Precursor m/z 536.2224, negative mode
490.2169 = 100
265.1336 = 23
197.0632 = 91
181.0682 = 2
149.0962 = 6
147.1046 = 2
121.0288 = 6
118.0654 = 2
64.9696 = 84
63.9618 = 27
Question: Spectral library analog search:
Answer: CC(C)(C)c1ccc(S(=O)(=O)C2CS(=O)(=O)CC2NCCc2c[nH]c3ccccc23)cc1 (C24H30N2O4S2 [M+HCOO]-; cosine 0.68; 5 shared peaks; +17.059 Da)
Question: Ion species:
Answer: [M+HCOO]-
Question: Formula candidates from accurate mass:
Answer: C28H33N3O3S (-0.1 ppm), C24H37F3NO2PS (+1.5 ppm), C25H40ClF2NS2 (-3.4 ppm), C25H35Cl2N5O (+4.7 ppm); 107 CHNOPSFCl formulas within 5 ppm
Question: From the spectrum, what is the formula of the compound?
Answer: C28H33N3O3S
Question: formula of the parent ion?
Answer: C29H34N3O5S-
Question: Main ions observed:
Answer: 490.2169 C28H32N3O3S-, 265.1336 C17H17N2O-, 64.9696 HO2S-, 63.9618 O2S-
Question: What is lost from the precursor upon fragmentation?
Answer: CH2O2 (formic acid from the adduct) to 490.2169
Question: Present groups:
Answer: amide; aniline nitrogen; sulfonamide; benzene ring; piperazine
Question: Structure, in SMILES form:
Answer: CC(C)(C)c1ccc(S(=O)(=O)NCc2ccc(C(=O)N3CCN(c4ccccc4)CC3)cc2)cc1
Question: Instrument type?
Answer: Orbitrap ID-X
Question: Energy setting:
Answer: merged NCE 15/20/60
